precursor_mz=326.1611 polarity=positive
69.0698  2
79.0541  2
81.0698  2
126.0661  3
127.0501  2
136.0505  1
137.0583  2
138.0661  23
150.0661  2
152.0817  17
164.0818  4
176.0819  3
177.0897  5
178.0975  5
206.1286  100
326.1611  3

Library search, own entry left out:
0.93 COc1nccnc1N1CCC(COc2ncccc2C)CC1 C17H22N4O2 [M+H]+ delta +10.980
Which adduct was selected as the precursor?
[M+H]+
Candidate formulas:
C17H19N5O2 (-0.2 ppm), C9H20F5N5O2 (+0.3 ppm), C14H25F2NO3S (+4.6 ppm); 15 CHNOPSFCl formulas within 5 ppm
What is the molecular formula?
C17H19N5O2
Identify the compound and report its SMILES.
COc1cnc(N2CCC(COc3cc(C#N)ccn3)CC2)nc1
Instrument:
Orbitrap ID-X
CE:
NCE 15/20/60 merged
